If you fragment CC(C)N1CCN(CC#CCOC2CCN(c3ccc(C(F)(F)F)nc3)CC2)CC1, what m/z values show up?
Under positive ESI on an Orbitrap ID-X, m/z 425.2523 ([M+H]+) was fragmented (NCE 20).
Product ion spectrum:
m/z (Th)|RelativeIntensity %|label
126.1145|30|C7H14N2+
175.1224|5|C11H15N2+
177.1380|8|C11H17N2+
209.0882|6|C11H11F2N2+
225.0907|6|
365.2327|39|C22H29N4O+
405.2454|21|C22H31F2N4O+
425.2516|100|C22H32F3N4O+
